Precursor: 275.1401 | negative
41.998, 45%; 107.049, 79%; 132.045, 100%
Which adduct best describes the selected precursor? [M-H]-. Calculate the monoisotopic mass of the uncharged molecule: 276.1474. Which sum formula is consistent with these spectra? C15H20N2O3. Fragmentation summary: 41.998 CNO-. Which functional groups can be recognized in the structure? amide; phenol; benzene ring; piperidine. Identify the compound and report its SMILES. C1CCCC(C(=O)NC)N1C(=O)c1ccc(C)c(O)c1. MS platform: Orbitrap ID-X. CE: NCE 60%.
